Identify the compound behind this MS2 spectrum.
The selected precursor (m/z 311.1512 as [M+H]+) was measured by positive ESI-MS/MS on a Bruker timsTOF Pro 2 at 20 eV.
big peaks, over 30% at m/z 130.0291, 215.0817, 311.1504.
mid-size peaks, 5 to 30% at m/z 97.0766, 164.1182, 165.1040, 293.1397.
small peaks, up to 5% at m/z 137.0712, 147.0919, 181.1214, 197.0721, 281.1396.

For [M+H]+ the neutral molecule weighs 311.1512 - 1.0073 = 310.1439.
Tolerance 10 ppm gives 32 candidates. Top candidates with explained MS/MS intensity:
C9H20ClFN8O +2.1 ppm, 91%
C17H18N4O2 +3.1 ppm, 95%
C10H15FN10O +8.0 ppm, 95%
Fragment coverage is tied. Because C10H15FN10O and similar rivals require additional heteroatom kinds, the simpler C17H18N4O2 is chosen (+3.1 ppm; RDBE 11).
Given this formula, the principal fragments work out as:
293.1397 C17H17N4O+, loss of water (H2O)
215.0817 C12H11N2O2+, loss of C5H8N2
165.1040 C9H13N2O+, loss of C8H6N2O
164.1182 C9H14N3+, loss of C8H5NO2
147.0919 C9H11N2+, loss of C8H8N2O2
130.0291 C8H4NO+, loss of C9H15N3O
97.0766 C5H9N2+, loss of C12H10N2O2
Proposed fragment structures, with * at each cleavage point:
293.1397 *CCC(NC(=O)c1ccc(C#N)cc1)C(*)c1cnn(C)c1C
215.0817 *C1OCCC1NC(=O)c1ccc(C#N)cc1
165.1040 *C1CCOC1c1cnn(C)c1C
130.0291 *C(=O)c1ccc(C#N)cc1
Best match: Cc1c(C2OCCC2NC(=O)c2ccc(C#N)cc2)cnn1C [C17H18N4O2]
Can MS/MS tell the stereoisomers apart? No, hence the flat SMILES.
